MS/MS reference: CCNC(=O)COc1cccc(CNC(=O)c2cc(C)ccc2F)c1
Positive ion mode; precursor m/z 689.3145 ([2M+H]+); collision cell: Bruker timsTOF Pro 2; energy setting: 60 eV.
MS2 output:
91.054: 18
93.070: 18
103.054: 12
107.048: 8
121.066: 80
135.080: 17
135.102: 7
192.103: 100
Ion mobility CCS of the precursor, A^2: 245.0
